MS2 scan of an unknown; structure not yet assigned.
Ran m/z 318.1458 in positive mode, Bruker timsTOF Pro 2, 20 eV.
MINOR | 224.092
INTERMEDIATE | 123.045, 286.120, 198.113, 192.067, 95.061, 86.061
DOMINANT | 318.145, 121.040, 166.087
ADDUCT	[M+H]+
FORMULA	C16H19N3O4
SMILES	c1(C2COCCN2C(=O)Nc2ccncc2)ccc(COC)o1
